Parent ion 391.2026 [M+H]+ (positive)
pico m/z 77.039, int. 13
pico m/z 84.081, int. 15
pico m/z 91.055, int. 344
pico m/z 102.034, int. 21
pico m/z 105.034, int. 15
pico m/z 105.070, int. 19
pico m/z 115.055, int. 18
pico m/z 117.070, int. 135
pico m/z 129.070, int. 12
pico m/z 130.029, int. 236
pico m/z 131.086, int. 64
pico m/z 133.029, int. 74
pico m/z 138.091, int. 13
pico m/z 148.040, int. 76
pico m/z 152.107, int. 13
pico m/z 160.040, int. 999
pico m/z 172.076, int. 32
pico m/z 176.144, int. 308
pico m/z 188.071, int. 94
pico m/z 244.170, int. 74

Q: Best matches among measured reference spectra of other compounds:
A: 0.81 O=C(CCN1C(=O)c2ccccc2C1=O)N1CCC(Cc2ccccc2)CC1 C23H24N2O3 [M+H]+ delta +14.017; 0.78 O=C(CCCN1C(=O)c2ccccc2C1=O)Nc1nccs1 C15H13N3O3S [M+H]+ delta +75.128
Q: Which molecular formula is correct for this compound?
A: C24H26N2O3
Q: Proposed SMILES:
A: O=C(CCCN1C(=O)c2ccccc2C1=O)N1CCC(Cc2ccccc2)CC1
Q: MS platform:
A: Bruker timsTOF Pro 2
Q: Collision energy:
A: 60 eV
Q: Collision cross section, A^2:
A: 200.9
